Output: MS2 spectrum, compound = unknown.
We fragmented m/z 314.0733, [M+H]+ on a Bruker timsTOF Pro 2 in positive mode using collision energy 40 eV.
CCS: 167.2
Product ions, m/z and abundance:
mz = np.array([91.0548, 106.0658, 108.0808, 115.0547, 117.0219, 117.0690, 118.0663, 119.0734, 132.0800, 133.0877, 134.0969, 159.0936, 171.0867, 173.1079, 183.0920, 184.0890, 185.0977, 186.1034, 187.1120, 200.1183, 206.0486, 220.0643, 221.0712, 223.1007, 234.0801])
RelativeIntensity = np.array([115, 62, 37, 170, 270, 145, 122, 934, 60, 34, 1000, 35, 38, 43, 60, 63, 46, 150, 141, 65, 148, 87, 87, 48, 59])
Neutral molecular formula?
C13H16ClN3O2S
Identify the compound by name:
4-chloro-N-(2-ethyl-6-methylphenyl)-1-methyl-1H-pyrazole-5-sulfonamide
Translate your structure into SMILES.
n1cc(Cl)c(S(=O)(=O)Nc2c(C)cccc2CC)n1C
